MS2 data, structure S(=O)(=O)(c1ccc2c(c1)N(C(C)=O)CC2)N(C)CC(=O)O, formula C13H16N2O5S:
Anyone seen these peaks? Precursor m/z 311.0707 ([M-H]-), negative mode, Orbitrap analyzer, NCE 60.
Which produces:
mass | Relative intensity
41.0027 | 8.3
63.9617 | 13.1
64.9696 | 8.3
93.9959 | 2.2
116.0496 | 2.2
118.0654 | 15.9
134.0602 | 2.7
160.0756 | 100.0
176.0705 | 2.8
183.0109 | 13.3
211.0532 | 5.0
224.0373 | 7.5
